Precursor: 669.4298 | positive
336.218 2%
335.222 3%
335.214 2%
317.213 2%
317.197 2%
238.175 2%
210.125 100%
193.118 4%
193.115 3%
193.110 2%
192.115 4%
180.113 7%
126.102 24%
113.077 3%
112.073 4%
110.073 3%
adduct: [2M+H]+
neutral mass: 334.2117
formula: C16H26N6O2
precursor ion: C32H53N12O4+
smiles: Cc1noc(CC2(O)CCCN(Cc3nnc(C(C)C)n3C)C2)n1
instrument: Bruker timsTOF Pro 2
collision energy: 60 eV
ccs: 246.0
